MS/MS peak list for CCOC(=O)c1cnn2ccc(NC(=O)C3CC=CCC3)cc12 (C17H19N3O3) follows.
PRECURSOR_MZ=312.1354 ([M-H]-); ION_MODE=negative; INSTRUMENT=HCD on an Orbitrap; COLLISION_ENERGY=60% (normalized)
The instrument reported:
41.998 <36> CNO-, 104.050 <22> C7H6N-, 131.048 <100> C7H5N3-, 132.056 <68> C7H6N3-, 157.028 <8> C8H3N3O-, 158.035 <18> C8H4N3O-, 175.038 <23> C8H5N3O2-, 176.046 <19> C8H6N3O2-, 186.066 <13> C10H8N3O-, 204.077 <90> C10H10N3O2-, 230.056 <27> C11H8N3O3-, 258.087 <17> C13H12N3O3-
